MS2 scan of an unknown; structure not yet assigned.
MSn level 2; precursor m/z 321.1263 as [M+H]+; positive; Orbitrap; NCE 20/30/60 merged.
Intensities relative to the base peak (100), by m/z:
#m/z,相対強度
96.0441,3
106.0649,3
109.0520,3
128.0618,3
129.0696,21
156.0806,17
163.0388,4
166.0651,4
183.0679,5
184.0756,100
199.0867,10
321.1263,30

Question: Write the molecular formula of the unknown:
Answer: C16H20N2O3S
Question: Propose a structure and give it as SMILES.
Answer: CCCS(=O)(=O)N(C)Cc1cccnc1Oc1ccccc1
Question: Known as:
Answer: N-METHYL-N-[(2-PHENOXYPYRIDIN-3-YL)METHYL]PROPANE-1-SULFONAMIDE
